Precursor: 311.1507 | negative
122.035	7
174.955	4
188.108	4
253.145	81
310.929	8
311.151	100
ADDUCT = [M-H]-
NEUTRAL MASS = 312.1586
CANDIDATE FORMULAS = C17H20N4O2 (-2.1 ppm), C16H24O6 (+2.2 ppm), C11H25ClN4O4 (+4.9 ppm); 16 CHNOPSFCl formulas within 5 ppm
FORMULA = C17H20N4O2
FRAGMENTS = 253.145 C15H17N4-, 188.108 C12H14NO-, 122.035 C5H4N3O-
SMILES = O=C(COc1cccc2c1ccn2CC(C)C)Nc1ccn[nH]1
INSTRUMENT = Orbitrap ID-X
COLLISION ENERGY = 20% (normalized)
